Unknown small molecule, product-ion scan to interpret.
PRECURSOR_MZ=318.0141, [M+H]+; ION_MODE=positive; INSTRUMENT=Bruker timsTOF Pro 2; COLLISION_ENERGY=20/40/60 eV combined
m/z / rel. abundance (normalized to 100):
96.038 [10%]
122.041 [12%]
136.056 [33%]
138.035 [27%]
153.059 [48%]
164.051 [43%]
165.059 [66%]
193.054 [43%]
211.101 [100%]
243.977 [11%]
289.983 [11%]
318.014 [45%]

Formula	C12H13BrFNO3
Name	1-(6-bromo-7-fluoro-3,4-dihydro-2H-1,4-benzoxazin-4-yl)-2-ethoxyethan-1-one
Smiles	CCOCC(=O)N1CCOc2cc(F)c(Br)cc21
